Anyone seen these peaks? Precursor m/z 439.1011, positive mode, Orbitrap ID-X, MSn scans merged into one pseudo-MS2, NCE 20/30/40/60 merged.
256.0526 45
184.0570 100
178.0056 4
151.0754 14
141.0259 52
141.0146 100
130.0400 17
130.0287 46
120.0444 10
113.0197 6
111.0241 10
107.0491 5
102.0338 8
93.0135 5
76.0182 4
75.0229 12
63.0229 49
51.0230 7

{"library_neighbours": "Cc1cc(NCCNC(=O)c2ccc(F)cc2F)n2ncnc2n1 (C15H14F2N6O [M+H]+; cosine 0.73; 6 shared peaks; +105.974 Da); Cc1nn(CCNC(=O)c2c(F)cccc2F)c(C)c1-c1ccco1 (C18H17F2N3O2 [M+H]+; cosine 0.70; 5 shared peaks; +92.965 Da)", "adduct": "[M+H]+", "formula": "C24H17ClF2N2O2", "fragments": "256.0526 C15H11ClNO+, 184.0570 C9H8F2NO+, 141.0146 C7H3F2O+, 130.0287 C8H4NO+, 120.0444 C7H6NO+, 107.0491 C7H7O+, 102.0338 C7H4N+, 75.0229 C6H3+", "smiles": "Cc1cc(C23c4ccccc4C(=O)N2CCN3C(=O)c2ccc(F)c(F)c2)ccc1Cl", "name": "(R)-VU 6008667"}
